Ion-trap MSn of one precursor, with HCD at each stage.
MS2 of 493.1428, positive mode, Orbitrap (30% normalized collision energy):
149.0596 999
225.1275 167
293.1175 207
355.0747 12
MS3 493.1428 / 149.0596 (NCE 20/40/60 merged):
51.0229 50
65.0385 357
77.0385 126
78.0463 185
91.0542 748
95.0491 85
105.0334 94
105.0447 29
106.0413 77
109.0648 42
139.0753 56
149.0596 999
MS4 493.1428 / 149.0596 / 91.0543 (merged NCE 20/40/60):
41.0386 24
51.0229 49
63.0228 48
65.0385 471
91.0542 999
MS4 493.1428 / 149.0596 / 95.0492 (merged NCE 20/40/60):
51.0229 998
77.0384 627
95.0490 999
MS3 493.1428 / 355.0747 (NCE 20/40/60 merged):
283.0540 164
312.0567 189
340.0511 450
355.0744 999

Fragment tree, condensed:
C26H25N2O6S+, minus C17H16N2O4S gives C9H9O2+, minus C2H2O2 gives C7H7+
C26H25N2O6S+, minus C17H16N2O4S gives C9H9O2+, minus C3H2O gives C6H7O+
C26H25N2O6S+, minus C8H10O2 gives C18H15N2O4S+
Note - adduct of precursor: [M+H]+. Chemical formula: C26H24N2O6S. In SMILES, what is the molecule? COC(=O)c1sc(N2C(=O)C(=O)C(=C(O)c3ccc(OC)c(C)c3)C2c2ccc(C)cc2)nc1C.
